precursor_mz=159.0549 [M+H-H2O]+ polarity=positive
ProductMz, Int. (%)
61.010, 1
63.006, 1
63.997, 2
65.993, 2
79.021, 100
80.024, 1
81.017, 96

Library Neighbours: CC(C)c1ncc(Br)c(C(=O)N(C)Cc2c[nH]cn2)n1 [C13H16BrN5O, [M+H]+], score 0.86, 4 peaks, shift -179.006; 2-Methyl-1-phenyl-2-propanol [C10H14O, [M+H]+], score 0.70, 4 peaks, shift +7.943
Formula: C9H8N2O2
Precursor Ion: C9H7N2O+
Instrument: Orbitrap ID-X
Collision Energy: NCE 20
